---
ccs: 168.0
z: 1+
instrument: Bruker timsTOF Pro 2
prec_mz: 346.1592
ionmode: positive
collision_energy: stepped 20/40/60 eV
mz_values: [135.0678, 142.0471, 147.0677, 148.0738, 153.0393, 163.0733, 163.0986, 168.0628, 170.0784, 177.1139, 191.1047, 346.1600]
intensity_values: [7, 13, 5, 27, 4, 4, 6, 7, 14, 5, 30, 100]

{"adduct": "[M+H]+", "neutral_mass": "345.1514", "formula": "C16H17F2N7", "fragments": "191.1047 C8H11N6+, 170.0784 C9H10F2N+, 142.0471 C7H6F2N+", "groups": "aniline nitrogen, benzene ring, pyrimidine, aryl fluoride", "smiles": "C1CCN(c2ncnc3c2nnn3C)CCN1c1ccc(F)c(F)c1"}
